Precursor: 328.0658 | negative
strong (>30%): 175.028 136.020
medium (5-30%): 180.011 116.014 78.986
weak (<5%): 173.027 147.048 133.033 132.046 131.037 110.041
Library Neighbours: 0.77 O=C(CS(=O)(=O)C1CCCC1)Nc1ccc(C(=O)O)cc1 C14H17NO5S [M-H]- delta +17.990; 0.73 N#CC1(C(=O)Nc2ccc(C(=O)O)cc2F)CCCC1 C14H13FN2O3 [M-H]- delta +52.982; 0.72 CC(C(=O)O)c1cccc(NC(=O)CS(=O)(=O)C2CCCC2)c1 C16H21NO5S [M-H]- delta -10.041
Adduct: [M-H]-
Neutral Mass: 329.0733
Candidate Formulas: C14H16FNO5S (-0.7 ppm), C18H16FNS2 (+6.9 ppm), C11H15ClF3N3O3 (-7.1 ppm); 74 CHNOPSFCl formulas within 10 ppm
Formula: C14H16FNO5S
Fragments: 180.011 C8H3FNO3-; 175.028 C9H5NO3-; 136.020 C7H3FNO-; 116.014 C7H2NO-; 78.986 CH3O2S-
Smiles: O=C(CS(=O)(=O)C1CCCC1)Nc1cc(C(=O)O)ccc1F
Instrument: Bruker timsTOF Pro 2
Collision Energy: 40 eV
Ccs: 172.3
